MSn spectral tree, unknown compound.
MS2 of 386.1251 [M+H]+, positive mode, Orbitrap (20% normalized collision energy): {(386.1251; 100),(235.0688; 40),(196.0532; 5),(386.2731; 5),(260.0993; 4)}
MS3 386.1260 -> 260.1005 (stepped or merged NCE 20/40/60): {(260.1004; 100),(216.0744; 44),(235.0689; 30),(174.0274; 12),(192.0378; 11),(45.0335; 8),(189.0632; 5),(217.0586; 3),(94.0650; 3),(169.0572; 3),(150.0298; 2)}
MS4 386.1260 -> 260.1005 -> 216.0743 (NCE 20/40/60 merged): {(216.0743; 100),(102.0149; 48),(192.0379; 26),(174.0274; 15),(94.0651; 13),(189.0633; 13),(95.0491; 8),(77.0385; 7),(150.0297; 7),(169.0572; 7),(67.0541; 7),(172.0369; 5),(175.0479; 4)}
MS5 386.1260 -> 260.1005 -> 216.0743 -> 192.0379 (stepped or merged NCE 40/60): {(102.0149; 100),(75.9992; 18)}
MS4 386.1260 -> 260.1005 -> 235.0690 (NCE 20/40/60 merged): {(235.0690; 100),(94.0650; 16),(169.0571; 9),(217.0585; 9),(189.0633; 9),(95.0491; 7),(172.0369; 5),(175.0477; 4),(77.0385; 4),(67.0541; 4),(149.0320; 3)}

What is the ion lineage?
C16H19F3N5OS+ -(C5H6N2S)-> C11H13F3N3O+ -(C2H4O)-> C9H9F3N3+ -(FH5)-> C9H4F2N3+
{"formula": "C16H18F3N5OS", "smiles": "O=C(c1nc(C(F)(F)F)n2c1CCCC2)N1CCN(c2nccs2)CC1"}
